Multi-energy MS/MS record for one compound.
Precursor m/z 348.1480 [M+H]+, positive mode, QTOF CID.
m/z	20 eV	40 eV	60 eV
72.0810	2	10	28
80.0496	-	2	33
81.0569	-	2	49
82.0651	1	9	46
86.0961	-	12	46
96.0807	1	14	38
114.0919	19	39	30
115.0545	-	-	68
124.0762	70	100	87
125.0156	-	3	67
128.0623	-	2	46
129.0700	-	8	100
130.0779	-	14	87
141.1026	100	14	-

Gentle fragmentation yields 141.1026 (C7H13N2O+) as the main ion, while stronger fragmentation makes 129.0700 (C10H9+) the main ion.
- Write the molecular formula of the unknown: C18H22ClN3O2
- Connectivity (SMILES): Cc1noc(C(C)C)c1NC(=O)NC1CC(c2ccc(Cl)cc2)C1
- Structure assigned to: 1-[3-methyl-5-(propan-2-yl)-1,2-oxazol-4-yl]-3-[(1r,3r)-3-(4-chlorophenyl)cyclobutyl]urea
